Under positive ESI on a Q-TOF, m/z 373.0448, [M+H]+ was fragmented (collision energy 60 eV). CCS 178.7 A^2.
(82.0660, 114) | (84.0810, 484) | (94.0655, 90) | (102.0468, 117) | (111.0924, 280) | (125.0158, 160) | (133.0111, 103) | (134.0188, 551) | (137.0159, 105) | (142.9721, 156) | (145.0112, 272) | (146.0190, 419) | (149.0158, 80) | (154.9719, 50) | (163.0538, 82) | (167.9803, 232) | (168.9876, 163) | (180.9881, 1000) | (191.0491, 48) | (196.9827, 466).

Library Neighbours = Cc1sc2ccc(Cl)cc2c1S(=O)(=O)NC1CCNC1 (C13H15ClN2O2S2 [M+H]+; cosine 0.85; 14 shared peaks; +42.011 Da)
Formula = C15H17ClN2O3S2
Precursor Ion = C15H18ClN2O3S2+
Groups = lactam; sulfonamide; benzene ring; thiophene; aryl chloride
Smiles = Cc1sc2ccc(Cl)cc2c1S(=O)(=O)NC1CCCCNC1=O
